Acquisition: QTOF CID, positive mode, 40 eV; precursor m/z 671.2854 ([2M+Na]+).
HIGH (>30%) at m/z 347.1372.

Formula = C19H20N2O3
Fragments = 347.1372 C19H20N2NaO3+
